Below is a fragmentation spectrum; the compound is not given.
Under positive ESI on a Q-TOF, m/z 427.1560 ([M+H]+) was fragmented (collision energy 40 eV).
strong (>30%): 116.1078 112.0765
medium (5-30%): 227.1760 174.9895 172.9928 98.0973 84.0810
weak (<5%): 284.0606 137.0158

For [M+H]+ the neutral molecule weighs 427.1560 - 1.0073 = 426.1487.
212 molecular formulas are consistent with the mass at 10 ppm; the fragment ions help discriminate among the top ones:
C18H27N4O4PS -0.8 ppm, 100%
C19H27ClN4O3S -1.2 ppm, 100%
C16H25ClF2N4O5 +1.3 ppm, 100%
C16H21F2N8O2P -1.4 ppm, 100%
C21H28Cl2N2O3 +2.4 ppm, 100%
C21H28Cl2N2O3 and C18H27N4O4PS tie on the fragments. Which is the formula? C21H28Cl2N2O3 (+2.4 ppm, RDBE 8).
Consistent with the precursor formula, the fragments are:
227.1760 C12H23N2O2+, loss of C9H6Cl2O
172.9928 C8H7Cl2+, loss of C13H22N2O3
116.1078 C6H14NO+, loss of C15H15Cl2NO2
112.0765 C6H10NO+, loss of C15H19Cl2NO2
84.0810 C5H10N+, loss of C16H19Cl2NO3; tetrahydropyridinium (piperidine type)
Matched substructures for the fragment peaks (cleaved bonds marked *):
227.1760 *N1CCC(C(=O)N2CC(C)OC(C)C2)CC1
172.9928 *CCc1cccc(Cl)c1Cl
116.1078 *N1CC(C)OC(C)C1
112.0765 *N1CC(C)OC(C)C1
Here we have 3-(2,3-dichlorophenyl)-1-[4-(2,6-dimethylmorpholine-4-carbonyl)piperidin-1-yl]propan-1-one, C21H28Cl2N2O3, whose SMILES is CC1CN(C(=O)C2CCN(C(=O)CCc3cccc(Cl)c3Cl)CC2)CC(C)O1.
Record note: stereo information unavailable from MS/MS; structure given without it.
